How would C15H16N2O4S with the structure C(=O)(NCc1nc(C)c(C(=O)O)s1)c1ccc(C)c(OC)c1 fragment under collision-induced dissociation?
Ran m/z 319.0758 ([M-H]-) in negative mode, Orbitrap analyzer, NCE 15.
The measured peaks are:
# Peak m/z	rel. int.	label
319.0751	0.03	C15H15N2O4S-
275.0854	1.00	C14H15N2O2S-
203.0820	0.28
70.9956	0.33
